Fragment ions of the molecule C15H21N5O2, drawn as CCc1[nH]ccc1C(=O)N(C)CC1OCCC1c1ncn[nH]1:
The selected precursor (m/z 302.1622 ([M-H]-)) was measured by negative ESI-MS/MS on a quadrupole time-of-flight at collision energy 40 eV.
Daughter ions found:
181.1094  1.000 C8H13N4O-; 108.0573  0.143 C5H6N3-; 163.0992  0.066 C8H11N4-; 151.0983  0.062 C7H11N4-; 94.0417  0.056 C4H4N3-; 120.0572  0.041 C6H6N3-; 107.0490  0.040 C7H7O-; 121.0642  0.034
